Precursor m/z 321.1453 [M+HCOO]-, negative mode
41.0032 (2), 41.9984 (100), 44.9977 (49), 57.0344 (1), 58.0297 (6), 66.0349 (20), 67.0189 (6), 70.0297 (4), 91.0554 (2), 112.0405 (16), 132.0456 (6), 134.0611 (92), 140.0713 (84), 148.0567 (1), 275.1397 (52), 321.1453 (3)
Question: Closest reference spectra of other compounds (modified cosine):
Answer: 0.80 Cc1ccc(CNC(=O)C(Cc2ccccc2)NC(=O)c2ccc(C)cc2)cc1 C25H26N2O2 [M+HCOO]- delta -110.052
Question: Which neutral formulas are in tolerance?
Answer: C15H20N2O3 (-1.1 ppm), C9H21N6O2P (+2.7 ppm), C10H20F4N2O2 (+3.6 ppm), C8H17FN8O2 (+4.5 ppm); 7 CHNOPSFCl formulas within 5 ppm
Question: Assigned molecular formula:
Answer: C15H20N2O3
Question: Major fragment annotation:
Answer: 140.0713 C7H10NO2-, 134.0611 C8H8NO-, 41.9984 CNO-
Question: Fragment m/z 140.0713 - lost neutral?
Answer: C9H11NO3
Question: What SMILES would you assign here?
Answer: C1CCC1(O)CCNC(=O)Nc1cccc2c1CCO2
Question: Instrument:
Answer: Orbitrap ID-X, MSn scans merged into one pseudo-MS2
Question: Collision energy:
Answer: stepped or merged NCE 15/20/40/60
